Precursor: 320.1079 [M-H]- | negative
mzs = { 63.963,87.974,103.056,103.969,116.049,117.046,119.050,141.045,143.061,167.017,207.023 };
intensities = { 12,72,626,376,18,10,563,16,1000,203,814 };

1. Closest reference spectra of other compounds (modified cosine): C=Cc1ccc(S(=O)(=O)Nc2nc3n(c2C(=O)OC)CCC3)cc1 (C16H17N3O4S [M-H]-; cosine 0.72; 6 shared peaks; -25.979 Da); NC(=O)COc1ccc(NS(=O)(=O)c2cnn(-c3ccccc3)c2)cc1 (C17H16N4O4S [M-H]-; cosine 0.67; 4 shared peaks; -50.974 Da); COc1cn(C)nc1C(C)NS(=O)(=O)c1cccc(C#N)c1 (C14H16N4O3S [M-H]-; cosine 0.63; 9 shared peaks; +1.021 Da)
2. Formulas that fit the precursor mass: C15H19N3O3S (+1.4 ppm), C10H14F3N7O2 (-2.9 ppm), C16H12FN7 (+4.2 ppm), C12H17F2N3O5 (+4.8 ppm), C8H19F3N5O3P (-8.0 ppm); 51 CHNOPSFCl formulas within 10 ppm
3. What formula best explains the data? C15H19N3O3S
4. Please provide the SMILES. C=Cc1ccc(S(=O)(=O)Nc2nnc(CCC(C)C)o2)cc1
5. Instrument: Bruker timsTOF Pro 2
6. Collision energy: 60 eV
7. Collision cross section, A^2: 179.1
